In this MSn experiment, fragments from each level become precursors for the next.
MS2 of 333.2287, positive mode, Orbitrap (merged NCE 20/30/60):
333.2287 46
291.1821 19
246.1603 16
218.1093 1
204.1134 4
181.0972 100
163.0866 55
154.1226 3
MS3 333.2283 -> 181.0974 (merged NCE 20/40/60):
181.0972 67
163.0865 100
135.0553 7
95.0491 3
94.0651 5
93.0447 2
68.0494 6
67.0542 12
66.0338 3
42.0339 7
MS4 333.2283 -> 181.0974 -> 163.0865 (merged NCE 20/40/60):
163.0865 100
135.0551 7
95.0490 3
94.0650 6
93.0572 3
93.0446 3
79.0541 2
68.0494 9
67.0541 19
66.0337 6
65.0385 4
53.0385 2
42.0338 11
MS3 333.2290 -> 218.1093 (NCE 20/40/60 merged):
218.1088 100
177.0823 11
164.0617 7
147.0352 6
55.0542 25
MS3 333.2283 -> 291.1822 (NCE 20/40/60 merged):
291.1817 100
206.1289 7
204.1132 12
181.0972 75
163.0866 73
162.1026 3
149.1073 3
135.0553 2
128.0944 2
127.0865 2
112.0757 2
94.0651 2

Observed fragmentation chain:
C18H29N4O2+ -(C9H16N2)-> C9H13N2O2+ -(H2O)-> C9H11N2O+
C18H29N4O2+ -(C3H6)-> C15H23N4O2+
Which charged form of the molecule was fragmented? [M+H]+
Composition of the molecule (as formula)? C18H28N4O2
Can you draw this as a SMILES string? CC1CN(C(=O)c2nn(C)c3c2CCCC3)CC1N1CCOCC1
